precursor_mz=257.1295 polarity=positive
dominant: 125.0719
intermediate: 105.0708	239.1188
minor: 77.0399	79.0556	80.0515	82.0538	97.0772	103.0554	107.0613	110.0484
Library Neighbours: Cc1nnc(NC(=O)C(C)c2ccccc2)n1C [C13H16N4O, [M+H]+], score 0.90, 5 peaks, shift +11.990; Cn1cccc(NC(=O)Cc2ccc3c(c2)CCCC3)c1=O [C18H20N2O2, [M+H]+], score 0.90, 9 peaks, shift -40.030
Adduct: [M+H]+
Formula: C15H16N2O2
Fragments: 239.1188 C15H15N2O+; 125.0719 C6H9N2O+; 105.0708 C8H9+
Smiles: Cc1ccc(CC(=O)Nc2cccn(C)c2=O)cc1
Instrument: Bruker timsTOF Pro 2
Collision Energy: 20/40/60 eV combined
Ccs: 158.8
